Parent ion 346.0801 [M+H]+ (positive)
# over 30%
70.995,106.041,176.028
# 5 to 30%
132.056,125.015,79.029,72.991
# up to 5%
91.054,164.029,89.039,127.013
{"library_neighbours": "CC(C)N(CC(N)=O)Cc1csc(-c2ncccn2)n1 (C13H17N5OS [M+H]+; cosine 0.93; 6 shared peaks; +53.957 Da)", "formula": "C15H15N5OS2", "fragments": "176.028 C8H6N3S+; 79.029 C4H3N2+", "smiles": "CCCc1cc(O)nc(SCc2csc(-c3ncccn3)n2)n1", "instrument": "Bruker timsTOF Pro 2", "collision_energy": "60 eV", "ccs": "174.4"}
